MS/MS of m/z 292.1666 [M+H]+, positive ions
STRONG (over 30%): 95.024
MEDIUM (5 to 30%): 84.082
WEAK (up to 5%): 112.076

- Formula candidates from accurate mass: C12H22FN3O4 (-0.4 ppm), C15H21N3O3 (+3.5 ppm), C10H22ClN7O (+6.5 ppm), C10H21F4N3O2 (+8.0 ppm); 16 CHNOPSFCl formulas within 10 ppm
- Which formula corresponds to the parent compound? C15H21N3O3
- Interpret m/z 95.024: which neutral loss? C11H19NO2
- Identify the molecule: 1-(1-cyclopentyl-1H-pyrazole-3-carbonyl)-3-methylpyrrolidine-3-carboxylic acid
- Propose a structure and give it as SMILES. CC1(C(=O)O)CCN(C(=O)c2ccn(C3CCCC3)n2)C1
- Instrument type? Bruker timsTOF Pro 2
- CE: 60 eV
- CCS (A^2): 169.3
